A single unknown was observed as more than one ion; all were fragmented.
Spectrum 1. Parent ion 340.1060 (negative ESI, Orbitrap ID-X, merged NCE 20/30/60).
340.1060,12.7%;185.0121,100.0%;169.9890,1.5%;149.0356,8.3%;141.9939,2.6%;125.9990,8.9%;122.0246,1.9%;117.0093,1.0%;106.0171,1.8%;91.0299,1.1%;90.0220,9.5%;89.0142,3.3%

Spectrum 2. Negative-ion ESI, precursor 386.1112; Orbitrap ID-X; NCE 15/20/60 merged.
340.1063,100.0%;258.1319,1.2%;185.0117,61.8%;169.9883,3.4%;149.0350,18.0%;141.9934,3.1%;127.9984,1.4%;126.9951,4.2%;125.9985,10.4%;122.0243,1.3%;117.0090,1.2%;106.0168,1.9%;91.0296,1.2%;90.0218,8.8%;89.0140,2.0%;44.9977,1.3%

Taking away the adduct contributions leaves 341.1133 from 340.1060 as [M-H]-; 341.1130 from 386.1112 as [M+HCOO]-.
Question: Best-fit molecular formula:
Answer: C15H20ClN3O4
Question: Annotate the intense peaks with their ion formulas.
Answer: from the [M+HCOO]- precursor, 340.1063 C15H19ClN3O4-, 185.0117 C7H6ClN2O2-, 149.0350 C7H5N2O2-, 125.9985 C5H3ClN2-, 90.0218 C5H2N2-
Question: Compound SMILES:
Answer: COC(=O)c1ncc(NC(=O)NCC2CCCC(C)O2)cc1Cl
